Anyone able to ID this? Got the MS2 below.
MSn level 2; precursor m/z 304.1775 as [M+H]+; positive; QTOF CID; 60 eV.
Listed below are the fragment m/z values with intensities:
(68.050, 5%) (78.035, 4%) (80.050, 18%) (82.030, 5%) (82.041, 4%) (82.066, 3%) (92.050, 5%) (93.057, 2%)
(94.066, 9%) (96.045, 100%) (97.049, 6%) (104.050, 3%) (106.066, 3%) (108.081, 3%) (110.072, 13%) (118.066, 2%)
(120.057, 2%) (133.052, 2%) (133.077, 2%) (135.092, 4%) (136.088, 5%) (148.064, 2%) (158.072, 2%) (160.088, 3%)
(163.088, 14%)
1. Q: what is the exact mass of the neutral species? 303.1695
2. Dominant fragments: 163.088 C9H11N2O+, 136.088 C7H10N3+, 110.072 C5H8N3+, 96.045 C5H6NO+, 94.066 C6H8N+, 92.050 C6H6N+, 80.050 C5H6N+, 68.050 C4H6N+
3. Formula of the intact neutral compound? C15H21N5O2
4. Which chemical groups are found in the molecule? methoxy, tertiary amine, pyrrolidine
5. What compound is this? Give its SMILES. COC1CC(c2nc(C3CC3)n[nH]2)N(Cc2cc(C)no2)C1
